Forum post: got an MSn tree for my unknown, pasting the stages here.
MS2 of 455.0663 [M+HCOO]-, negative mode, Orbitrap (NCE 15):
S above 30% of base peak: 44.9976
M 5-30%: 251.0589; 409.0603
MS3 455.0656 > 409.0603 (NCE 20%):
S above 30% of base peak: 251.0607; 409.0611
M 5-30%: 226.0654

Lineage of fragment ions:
C18H17F2N4O4S2- -(CH2O2)-> C17H15F2N4O2S2-
Formula: C17H16F2N4O2S2
Smiles: O=S(=O)(c1cccn2c(SCc3cc(F)cc(F)c3)nnc12)N1CCCC1
Name: 1-[(3-{[(3,5-DIFLUOROPHENYL)METHYL]SULFANYL}-[1,2,4]TRIAZOLO[4,3-A]PYRIDIN-8-YL)SULFONYL]PYRROLIDINE
